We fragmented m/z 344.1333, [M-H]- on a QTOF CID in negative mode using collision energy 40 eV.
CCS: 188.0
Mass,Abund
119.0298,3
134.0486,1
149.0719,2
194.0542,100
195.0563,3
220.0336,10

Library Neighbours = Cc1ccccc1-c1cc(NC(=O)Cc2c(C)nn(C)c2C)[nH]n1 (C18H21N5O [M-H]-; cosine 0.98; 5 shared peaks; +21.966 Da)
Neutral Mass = 345.1401
Formula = C17H17F2N5O
Fragments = 220.0336 C10H4F2N3O-; 194.0542 C9H6F2N3-
Smiles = Cc1nn(C)c(C)c1CC(=O)Nc1cc(-c2c(F)cccc2F)[nH]n1
